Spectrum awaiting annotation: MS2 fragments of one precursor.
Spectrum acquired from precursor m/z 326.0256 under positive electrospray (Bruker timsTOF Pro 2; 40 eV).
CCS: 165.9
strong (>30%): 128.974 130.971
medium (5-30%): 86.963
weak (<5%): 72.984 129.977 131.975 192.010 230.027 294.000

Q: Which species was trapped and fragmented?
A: [M+H]+
Q: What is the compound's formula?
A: C14H12ClNO4S
Q: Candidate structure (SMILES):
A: COC(=O)c1c(NC(=O)c2ccoc2Cl)sc2c1CCC2
